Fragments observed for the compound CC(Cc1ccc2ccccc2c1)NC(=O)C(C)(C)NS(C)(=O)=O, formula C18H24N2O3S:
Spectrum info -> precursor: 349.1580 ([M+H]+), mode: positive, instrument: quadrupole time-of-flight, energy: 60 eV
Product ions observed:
Large [> 30 %] | 141.070
Medium [5–30 %] | 115.055, 128.063
Small [≤ 5 %] | 154.078, 169.102, 153.070
Collision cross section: 176.0
